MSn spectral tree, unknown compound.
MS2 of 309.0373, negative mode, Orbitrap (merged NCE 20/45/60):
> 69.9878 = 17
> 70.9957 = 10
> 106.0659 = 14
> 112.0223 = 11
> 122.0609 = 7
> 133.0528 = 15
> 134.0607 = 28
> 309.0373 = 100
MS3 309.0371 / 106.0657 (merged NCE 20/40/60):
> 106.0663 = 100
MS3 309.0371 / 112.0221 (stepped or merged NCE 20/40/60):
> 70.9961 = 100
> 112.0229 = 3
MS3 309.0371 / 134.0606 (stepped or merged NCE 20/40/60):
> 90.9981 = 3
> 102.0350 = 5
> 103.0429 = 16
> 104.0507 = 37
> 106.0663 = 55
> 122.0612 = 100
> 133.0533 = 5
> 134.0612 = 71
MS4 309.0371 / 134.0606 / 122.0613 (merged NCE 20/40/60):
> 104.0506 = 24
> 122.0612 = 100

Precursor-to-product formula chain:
C13H13N2O3S2-, minus C6H5NO3S2 gives C7H8N-
C13H13N2O3S2-, minus C8H7NO3S gives C5H6NS-
C13H13N2O3S2-, minus C5H5NO2S2 gives C8H8NO-, minus C gives C7H8NO-
How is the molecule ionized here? [M-H]-
What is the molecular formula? C13H14N2O3S2
Any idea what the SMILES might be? Cc1nc(C)c(S(=O)(=O)Nc2ccc3c(c2)COC3)s1
Assigned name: N-(1,3-dihydro-2-benzofuran-5-yl)-2,4-dimethyl-1,3-thiazole-5-sulfonamide
